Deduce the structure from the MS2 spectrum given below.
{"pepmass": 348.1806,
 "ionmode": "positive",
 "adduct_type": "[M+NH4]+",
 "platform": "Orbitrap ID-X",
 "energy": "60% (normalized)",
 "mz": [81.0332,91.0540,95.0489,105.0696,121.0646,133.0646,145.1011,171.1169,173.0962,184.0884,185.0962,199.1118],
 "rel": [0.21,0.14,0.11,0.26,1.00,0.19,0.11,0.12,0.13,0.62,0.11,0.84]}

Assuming [M+NH4]+, subtracting the adduct gives 348.1806 - 18.0338 = 330.1468 Da for the neutral.
Only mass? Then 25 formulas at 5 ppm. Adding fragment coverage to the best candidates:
C19H22O5 +0.2 ppm, 100%
C10H16F2N10O -2.7 ppm, 100%
C20H18N4O -3.9 ppm, 100%
C20H23FOS +4.3 ppm, 100%
C12H19FN6O4 +4.8 ppm, 97%
Candidate C19H22O5 preferred (+0.2 ppm, RDBE 9); candidates such as C20H18N4O achieve the same coverage only with more heteroatom kinds.
Product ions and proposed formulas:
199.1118 C14H15O+, loss of C5H11NO4
184.0884 C13H12O+, loss of C6H14NO4
133.0646 C9H9O+, loss of C10H17NO4
121.0646 C8H9O+, loss of C11H17NO4
105.0696 C8H9+, loss of C11H17NO5
91.0540 C7H7+, loss of C12H19NO5
81.0332 C5H5O+, loss of C14H21NO4
Compound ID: 5'-(furan-3-yl)-4a-hydroxy-4,7-dimethylspiro[5,6,7,8a-tetrahydro-1H-naphthalene-8,3'-oxolane]-2,2'-dione; molecular formula C19H22O5; SMILES CC1=CC(=O)CC2C1(O)CCC(C)C21CC(c2ccoc2)OC1=O
Which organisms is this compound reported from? Croton schiedeanus
